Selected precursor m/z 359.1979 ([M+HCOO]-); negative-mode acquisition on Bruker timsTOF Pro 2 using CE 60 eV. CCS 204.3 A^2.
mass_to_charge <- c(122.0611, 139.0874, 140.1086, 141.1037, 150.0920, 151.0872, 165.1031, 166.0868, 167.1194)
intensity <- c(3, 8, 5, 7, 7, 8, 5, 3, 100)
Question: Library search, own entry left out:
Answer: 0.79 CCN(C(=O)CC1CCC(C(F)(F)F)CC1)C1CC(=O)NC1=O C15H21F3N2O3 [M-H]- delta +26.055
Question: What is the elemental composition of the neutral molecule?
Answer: C19H26N2O2
Question: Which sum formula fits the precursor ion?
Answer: C20H27N2O4-
Question: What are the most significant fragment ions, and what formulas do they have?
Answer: 167.1194 C9H15N2O-, 151.0872 C8H11N2O-, 139.0874 C7H11N2O-
Question: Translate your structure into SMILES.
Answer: CC(=O)NC(CC1CCC1)C(=O)NC1CC(c2ccccc2)C1
